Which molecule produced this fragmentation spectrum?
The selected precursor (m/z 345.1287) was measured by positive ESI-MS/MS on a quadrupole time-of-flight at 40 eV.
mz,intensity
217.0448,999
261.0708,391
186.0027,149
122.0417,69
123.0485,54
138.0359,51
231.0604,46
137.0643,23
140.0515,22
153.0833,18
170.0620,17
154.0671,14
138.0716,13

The [M+H]+ assignment implies a neutral mass of 345.1287 - 1.0073 = 344.1214 Da.
Neutral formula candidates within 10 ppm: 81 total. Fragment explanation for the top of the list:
C14H19F2N4O2P +0.2 ppm, 100%
C13H15F3N6O2 +1.6 ppm, 100%
C15H21FN2O4S +2.4 ppm, 100%
Fragment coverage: C15H21FN2O4S equals C13H15F3N6O2. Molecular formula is C15H21FN2O4S (+2.4 ppm, RDBE 6).
Given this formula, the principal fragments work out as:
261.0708 C10H14FN2O3S+, loss of C5H8O
231.0604 C9H12FN2O2S+, loss of C6H10O2
217.0448 C8H10FN2O2S+, loss of C7H12O2
186.0027 C7H5FNO2S+, loss of C8H17NO2
122.0417 C7H5FN+, loss of C8H17NO4S
It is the C15H21FN2O4S compound drawn as CNS(=O)(=O)c1ccc(N2CCOC3(CCCOC3)C2)c(F)c1.
Note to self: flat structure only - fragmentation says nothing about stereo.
